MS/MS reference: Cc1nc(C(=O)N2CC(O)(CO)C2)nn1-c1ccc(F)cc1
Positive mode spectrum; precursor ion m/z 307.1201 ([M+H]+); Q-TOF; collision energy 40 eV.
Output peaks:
MZ | rel. int. | label
--- | --- | ---
83.030 | 3 | 
95.029 | 3 | C6H4F+
123.036 | 2 | 
135.036 | 36 | 
163.031 | 4 | 
204.057 | 100 | C10H7FN3O+
222.068 | 13 | 
